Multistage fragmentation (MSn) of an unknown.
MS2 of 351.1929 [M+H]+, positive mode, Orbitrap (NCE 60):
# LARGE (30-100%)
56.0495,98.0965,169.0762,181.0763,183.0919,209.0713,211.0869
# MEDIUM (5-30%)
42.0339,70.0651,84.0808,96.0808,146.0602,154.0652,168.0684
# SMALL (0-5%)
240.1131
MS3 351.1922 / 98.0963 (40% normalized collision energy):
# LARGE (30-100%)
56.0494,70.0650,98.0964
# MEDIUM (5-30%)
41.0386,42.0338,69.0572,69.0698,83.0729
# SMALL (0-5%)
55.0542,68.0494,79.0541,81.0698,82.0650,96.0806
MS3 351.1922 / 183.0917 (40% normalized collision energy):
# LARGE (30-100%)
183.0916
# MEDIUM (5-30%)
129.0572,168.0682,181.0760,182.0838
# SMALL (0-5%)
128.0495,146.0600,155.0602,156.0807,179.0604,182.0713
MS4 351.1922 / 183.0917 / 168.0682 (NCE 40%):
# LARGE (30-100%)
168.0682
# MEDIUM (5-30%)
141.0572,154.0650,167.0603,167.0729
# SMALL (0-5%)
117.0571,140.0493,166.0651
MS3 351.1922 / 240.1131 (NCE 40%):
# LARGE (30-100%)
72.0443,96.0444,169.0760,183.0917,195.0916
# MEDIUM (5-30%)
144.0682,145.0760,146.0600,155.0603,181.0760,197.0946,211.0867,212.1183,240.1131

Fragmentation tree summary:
C19H23N6O+, minus C13H11N5O gives C6H12N+
Candidate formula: C19H22N6O
Deduced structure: Cc1c(C(=O)N2CCC(C)(CN)C2)nnn1-c1ccc2ncccc2c1
